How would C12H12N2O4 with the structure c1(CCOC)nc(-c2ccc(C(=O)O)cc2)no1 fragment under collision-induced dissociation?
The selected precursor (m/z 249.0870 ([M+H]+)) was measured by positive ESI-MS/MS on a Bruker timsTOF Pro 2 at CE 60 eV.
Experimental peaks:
Large, 30-100%: 75.0248 [C6H3+],90.0334,91.0378
Medium, 5-30%: 117.0468
CCS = 155.7
